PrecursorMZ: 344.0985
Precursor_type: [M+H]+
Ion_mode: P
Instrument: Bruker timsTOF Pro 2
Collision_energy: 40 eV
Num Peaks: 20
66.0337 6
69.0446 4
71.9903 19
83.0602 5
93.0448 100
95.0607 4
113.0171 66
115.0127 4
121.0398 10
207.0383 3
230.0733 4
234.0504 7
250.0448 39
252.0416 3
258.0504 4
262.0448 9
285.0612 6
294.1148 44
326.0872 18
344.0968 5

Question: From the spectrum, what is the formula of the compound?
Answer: C16H14FN5OS
Question: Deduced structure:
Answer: Cc1cnc(C(=O)Nc2cc(F)ccc2Sc2nccn2C)cn1
